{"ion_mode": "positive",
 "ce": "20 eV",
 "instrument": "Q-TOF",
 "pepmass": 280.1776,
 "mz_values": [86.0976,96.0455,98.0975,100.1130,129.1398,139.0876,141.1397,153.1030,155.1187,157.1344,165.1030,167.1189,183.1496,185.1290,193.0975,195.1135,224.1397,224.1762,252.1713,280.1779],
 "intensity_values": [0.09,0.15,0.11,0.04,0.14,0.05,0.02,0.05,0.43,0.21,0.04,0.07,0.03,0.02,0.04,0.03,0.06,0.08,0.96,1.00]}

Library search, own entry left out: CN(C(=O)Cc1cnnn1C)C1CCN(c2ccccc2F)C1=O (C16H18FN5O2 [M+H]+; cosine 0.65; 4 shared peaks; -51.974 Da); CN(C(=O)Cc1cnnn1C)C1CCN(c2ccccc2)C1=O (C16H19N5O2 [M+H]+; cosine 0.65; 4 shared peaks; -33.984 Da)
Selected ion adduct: [M+H]+
Determine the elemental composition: C13H21N5O2
Peak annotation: 167.1189 C9H15N2O+; 157.1344 C8H17N2O+; 155.1187 C8H15N2O+; 139.0876 C7H11N2O+; 129.1398 C7H17N2+; 98.0975 C6H12N+; 96.0455 C5H6NO+; 86.0976 C5H12N+
Double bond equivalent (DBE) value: 6
Q: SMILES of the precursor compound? C1CN(CCC)C(=O)CN(C(=O)c2cnnn2CC)C1
